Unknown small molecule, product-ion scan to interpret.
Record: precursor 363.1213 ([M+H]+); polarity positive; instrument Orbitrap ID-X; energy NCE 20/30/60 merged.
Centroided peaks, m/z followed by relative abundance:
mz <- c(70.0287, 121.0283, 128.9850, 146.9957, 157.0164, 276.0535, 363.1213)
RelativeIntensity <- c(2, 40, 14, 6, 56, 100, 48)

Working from [M+H]+: M = 363.1213 - 1.0073 = 362.1140 Da.
Elemental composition C17H19ClN4O3 (-1.5 ppm, RDBE 10), picked from 58 formulas within 5 ppm.
Sub-formulas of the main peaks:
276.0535 C13H11ClN3O2+, loss of morpholine (C4H9NO)
157.0164 C6H6ClN2O+, loss of C11H14N2O2
128.9850 C4H2ClN2O+, loss of C13H18N2O2
Formula C17H19ClN4O3 - structure CCn1ncc(Cl)c1C(=O)Nc1ccc(C(=O)N2CCOCC2)cc1.
